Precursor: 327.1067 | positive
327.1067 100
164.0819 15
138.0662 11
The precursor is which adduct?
[M+H]+
Theoretical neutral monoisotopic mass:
326.0991
Possible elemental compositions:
C14H13F3N4O2 (+1.1 ppm), C16H19FO4S (+1.9 ppm), C15H18O8 (-2.3 ppm), C13H18ClF3N2O2 (-4.5 ppm); 32 CHNOPSFCl formulas within 5 ppm
Formula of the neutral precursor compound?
C14H13F3N4O2
Can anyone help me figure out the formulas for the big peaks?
164.0819 C8H10N3O+; 138.0662 C6H8N3O+
Which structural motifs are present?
pyridine; trifluoromethyl
Suggested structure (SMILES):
Cn1ccnc(N2CC(Oc3ccnc(C(F)(F)F)c3)C2)c1=O
Which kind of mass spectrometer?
Orbitrap ID-X
Collision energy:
20% (normalized)
